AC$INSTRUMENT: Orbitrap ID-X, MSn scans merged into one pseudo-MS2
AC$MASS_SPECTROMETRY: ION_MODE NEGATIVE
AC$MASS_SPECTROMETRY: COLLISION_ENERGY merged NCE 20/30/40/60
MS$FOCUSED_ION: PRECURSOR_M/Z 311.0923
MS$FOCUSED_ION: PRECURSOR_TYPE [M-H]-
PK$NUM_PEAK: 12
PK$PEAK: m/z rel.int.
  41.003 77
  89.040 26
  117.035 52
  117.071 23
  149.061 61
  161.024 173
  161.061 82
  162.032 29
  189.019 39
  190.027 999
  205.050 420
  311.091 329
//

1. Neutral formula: C18H16O5
2. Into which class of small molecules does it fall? Benzenoids > Phenols > Methoxyphenols
3. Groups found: lactone, phenol, methoxy, benzene ring
4. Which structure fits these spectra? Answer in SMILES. C1(=O)C=C(c2ccc(OC)cc2O)C(Cc2ccc(O)cc2)O1
5. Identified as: Puerol B
